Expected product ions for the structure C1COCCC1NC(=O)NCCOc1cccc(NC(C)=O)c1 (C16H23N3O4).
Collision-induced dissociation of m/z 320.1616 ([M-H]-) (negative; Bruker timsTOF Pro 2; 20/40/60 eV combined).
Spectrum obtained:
108.0463 60
134.0251 12
150.0561 100
193.0979 9
219.0772 11
320.1627 6
Ion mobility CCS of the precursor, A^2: 175.4
